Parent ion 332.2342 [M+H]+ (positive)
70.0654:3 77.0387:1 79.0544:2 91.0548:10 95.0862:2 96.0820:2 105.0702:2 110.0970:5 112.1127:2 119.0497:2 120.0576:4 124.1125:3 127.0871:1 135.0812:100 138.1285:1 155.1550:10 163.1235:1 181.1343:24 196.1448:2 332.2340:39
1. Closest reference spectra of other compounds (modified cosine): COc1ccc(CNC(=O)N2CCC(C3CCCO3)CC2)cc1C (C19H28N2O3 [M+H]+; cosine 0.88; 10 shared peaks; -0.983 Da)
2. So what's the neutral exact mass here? 331.2260
3. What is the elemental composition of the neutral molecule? C19H29N3O2
4. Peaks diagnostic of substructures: 91.0548 = benzyl/tropylium
5. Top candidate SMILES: COc1ccc(CNC(=O)N2CCCC3CN(C)CCC32)cc1C
6. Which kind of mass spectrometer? Bruker timsTOF Pro 2
7. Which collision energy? 20/40/60 eV combined
8. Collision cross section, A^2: 183.2
